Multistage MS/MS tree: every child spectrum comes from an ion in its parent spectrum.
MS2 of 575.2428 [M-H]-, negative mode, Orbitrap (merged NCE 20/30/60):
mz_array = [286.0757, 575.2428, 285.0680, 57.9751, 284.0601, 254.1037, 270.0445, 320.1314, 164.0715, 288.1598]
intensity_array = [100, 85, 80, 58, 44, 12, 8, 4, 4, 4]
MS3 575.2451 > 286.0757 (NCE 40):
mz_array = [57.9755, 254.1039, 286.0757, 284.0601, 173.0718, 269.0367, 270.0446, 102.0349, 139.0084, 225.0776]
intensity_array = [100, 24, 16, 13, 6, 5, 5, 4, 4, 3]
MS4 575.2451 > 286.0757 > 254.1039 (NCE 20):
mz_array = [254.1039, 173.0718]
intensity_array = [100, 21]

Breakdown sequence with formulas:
C30H35N6O4S- -(C17H23NO3)-> C13H12N5OS- -(S)-> C13H12N5O-
{"formula": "C30H36N6O4S", "smiles": "CCOC(=O)c1cccc(NC(=O)CCCCCCCSc2nnc(Cc3nn(C)c(=O)c4ccccc34)n2C)c1", "name": "IL-15-IN-1"}
